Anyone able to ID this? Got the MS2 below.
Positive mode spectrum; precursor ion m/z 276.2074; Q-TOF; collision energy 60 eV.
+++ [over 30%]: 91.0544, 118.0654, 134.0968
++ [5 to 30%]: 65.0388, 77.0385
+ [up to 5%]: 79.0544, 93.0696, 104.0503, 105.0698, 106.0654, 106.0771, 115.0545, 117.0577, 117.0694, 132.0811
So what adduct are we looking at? [M+H]+. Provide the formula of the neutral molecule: C16H25N3O. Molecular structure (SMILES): C1CCC(NCc2ccccc2N(C)C)(C(N)=O)CC1.
